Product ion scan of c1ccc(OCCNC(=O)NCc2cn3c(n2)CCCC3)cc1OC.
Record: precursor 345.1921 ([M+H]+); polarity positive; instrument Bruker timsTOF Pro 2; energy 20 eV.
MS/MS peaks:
m/z: 135.092, intensity: 1000, assignment: C8H11N2+
m/z: 152.119, intensity: 959, assignment: C8H14N3+
m/z: 178.098, intensity: 258, assignment: C9H12N3O+
m/z: 345.193, intensity: 481, assignment: C18H25N4O3+
CCS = 177.6
